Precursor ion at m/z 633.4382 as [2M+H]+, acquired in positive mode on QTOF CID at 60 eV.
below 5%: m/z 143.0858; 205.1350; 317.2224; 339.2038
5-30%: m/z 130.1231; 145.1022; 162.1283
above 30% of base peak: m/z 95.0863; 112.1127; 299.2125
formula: C19H28N2O2
smiles: CC1(CNC(=O)NCC2CCCC(O)C2)Cc2ccccc2C1
